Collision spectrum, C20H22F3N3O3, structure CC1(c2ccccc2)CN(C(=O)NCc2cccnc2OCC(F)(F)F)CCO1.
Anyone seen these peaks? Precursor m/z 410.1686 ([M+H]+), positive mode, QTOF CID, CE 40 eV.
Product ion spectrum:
high:
178.123	190.048 [C8H7F3NO+]
mid:
133.089	117.070 [C9H9+]	92.050	134.096 [C9H12N+]	160.113	91.055
low:
115.055	119.084 [C9H11+]	132.081 [C9H10N+]
CCS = 184.2
